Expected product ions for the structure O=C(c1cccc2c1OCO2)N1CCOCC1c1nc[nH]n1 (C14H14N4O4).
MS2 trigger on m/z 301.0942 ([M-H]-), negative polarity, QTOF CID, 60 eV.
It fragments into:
{"mz": [82.0413, 108.0203, 110.0361, 91.0186, 80.0254, 68.0135, 123.0317],
 "intensity": [100, 38, 19, 10, 9, 3, 2],
 "ann": ["C3H4N3-", "C4H2N3O-", "C4H4N3O-", "C6H3O-", "C3H2N3-", "C3H2NO-", "C4H3N4O-"]}
